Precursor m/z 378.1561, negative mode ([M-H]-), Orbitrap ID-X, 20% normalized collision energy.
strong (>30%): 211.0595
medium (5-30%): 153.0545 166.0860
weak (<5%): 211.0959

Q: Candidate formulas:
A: C15H22ClN9O (-0.5 ppm), C19H25NO7 (+0.7 ppm), C12H22F5N5O3 (-2.4 ppm), C12H23ClFN9O2 (-3.6 ppm); 39 CHNOPSFCl formulas within 5 ppm
Q: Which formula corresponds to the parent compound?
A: C19H25NO7
Q: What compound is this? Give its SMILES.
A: COc1cc(C(=O)OC2(C(=O)O)CC3CCC(C2)N3C)cc(OC)c1OC
